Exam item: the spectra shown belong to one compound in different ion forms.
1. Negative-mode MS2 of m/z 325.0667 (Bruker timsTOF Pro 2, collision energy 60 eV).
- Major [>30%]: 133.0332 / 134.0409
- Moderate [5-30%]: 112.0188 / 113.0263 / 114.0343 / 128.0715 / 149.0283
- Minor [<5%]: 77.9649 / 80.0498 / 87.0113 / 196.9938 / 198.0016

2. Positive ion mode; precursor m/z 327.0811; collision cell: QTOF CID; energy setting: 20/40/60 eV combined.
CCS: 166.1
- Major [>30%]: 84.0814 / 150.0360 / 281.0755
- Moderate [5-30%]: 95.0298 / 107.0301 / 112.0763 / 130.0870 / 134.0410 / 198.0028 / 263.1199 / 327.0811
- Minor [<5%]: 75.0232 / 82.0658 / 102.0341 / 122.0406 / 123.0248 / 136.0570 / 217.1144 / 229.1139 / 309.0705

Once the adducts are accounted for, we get 326.0740 from 325.0667 as [M-H]-; 326.0738 from 327.0811 as [M+H]+.
Q: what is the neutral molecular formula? C14H15FN2O4S. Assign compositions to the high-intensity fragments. from the [M-H]- precursor, 134.0409 C8H5FN-, 133.0332 C5H9O2S-, 128.0715 C6H10NO2-, 114.0343 C8H4N-, 112.0188 C8H2N-. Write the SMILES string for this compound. CC1(C(=O)O)CCN(S(=O)(=O)c2c[nH]c3cccc(F)c23)C1.
